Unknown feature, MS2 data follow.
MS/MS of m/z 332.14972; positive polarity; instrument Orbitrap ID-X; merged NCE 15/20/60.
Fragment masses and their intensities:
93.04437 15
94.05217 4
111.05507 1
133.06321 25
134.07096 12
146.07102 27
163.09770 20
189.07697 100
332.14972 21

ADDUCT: [M+H]+
FORMULA: C19H17N5O
SMILES: O=C(NCCc1nnc2ccccn12)Nc1cccc2ccccc12
NAME: 1-naphthalen-1-yl-3-[2-([1,2,4]triazolo[4,3-a]pyridin-3-yl)ethyl]urea
